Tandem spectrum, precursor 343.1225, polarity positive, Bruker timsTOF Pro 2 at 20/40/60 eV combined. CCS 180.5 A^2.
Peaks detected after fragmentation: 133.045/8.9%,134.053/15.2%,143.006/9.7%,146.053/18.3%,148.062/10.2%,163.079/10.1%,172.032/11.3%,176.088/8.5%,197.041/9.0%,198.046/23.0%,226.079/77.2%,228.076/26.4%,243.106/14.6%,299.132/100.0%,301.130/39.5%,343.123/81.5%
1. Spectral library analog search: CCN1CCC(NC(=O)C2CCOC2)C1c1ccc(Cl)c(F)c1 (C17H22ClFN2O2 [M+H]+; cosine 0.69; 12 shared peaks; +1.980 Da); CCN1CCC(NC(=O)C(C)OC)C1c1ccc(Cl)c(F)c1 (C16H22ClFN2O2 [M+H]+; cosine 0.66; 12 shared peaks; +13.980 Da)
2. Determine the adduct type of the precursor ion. [M+H]+
3. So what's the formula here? C16H20ClFN2O3
4. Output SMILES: CCN1CCC(NC(=O)C(C)C(=O)O)C1c1ccc(Cl)c(F)c1
5. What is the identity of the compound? 2-{[2-(4-chloro-3-fluorophenyl)-1-ethylpyrrolidin-3-yl]carbamoyl}-2-methylacetic acid
